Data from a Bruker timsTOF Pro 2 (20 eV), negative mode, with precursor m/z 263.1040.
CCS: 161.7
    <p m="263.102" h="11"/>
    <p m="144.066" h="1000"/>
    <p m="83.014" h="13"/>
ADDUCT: [M-H]-
NEUTRAL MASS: 264.1110
FORMULA: C13H16N2O4
FRAGMENTS: 144.066 C6H10NO3-
GROUPS: carboxylic acid; amide; pyridine; morpholine
SMILES: O=C(O)CC1COCCN1C(=O)Cc1cccnc1
NAME: 2-{4-[2-(pyridin-3-yl)acetyl]morpholin-3-yl}acetic acid
